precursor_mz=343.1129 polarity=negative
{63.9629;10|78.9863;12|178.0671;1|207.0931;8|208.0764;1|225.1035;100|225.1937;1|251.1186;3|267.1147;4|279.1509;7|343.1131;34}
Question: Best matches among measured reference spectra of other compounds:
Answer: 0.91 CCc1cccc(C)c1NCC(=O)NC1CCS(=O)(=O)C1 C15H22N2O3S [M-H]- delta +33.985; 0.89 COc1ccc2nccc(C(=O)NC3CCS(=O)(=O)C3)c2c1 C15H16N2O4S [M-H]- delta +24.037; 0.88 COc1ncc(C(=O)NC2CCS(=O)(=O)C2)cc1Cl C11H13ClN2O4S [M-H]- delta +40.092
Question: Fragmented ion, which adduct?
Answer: [M-H]-
Question: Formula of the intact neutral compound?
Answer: C18H20N2O3S
Question: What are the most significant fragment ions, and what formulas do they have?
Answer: 279.1509 C18H19N2O-; 225.1035 C14H13N2O-; 207.0931 C14H11N2-; 78.9863 CH3O2S-; 63.9629 O2S-
Question: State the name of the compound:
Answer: 2-({[1,1'-biphenyl]-2-yl}amino)-N-(1,1-dioxo-1lambda6-thiolan-3-yl)acetamide
Question: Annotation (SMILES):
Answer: O=S1(=O)CCC(NC(=O)CNc2ccccc2-c2ccccc2)C1
Question: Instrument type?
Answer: Bruker timsTOF Pro 2
Question: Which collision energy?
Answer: stepped 20/40/60 eV
Question: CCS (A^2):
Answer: 183.0
